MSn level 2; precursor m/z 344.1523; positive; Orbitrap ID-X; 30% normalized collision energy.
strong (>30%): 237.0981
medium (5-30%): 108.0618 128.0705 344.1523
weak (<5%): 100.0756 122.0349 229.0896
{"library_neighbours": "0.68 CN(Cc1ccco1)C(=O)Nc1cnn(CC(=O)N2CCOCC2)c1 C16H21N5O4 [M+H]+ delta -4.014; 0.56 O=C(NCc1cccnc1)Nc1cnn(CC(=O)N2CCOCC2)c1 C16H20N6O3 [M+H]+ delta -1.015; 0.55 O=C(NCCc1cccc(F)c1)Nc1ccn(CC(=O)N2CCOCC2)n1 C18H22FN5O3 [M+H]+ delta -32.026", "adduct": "[M+H]+", "candidate_formulas": "C16H25NO5S (-0.9 ppm), C14H19F2N5O3 (-1.7 ppm), C9H22FN7O4S (+3.6 ppm), C13H26FNO6S (-4.3 ppm), C20H17N5O (+5.0 ppm); 24 CHNOPSFCl formulas within 5 ppm", "formula": "C14H19F2N5O3", "fragments": "237.0981 C10H13N4O3+, 128.0705 C6H10NO2+, 108.0618 C4H8F2N+", "smiles": "O=C(Cn1cc(NC(=O)N2CCC(F)(F)C2)cn1)N1CCOCC1"}
